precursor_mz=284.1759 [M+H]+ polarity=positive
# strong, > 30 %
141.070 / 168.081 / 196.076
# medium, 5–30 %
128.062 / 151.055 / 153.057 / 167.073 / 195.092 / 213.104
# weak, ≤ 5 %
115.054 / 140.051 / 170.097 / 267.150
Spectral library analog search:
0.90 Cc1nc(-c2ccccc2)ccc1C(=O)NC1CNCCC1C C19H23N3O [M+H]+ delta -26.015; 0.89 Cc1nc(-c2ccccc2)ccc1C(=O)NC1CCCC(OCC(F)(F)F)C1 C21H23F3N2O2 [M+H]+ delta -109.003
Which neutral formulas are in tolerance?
C17H21N3O (+0.6 ppm), C14H22FN3O2 (-3.5 ppm), C11H23F2N3O3 (-7.5 ppm), C10H26N3O4P (+8.9 ppm); 15 CHNOPSFCl formulas within 10 ppm
Best-fit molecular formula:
C17H21N3O
Please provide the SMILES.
Cc1nc(-c2ccccc2)ccc1C(=O)NC(C)(C)CN
Instrument:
Bruker timsTOF Pro 2
Which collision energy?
40 eV
Collision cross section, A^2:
177.9
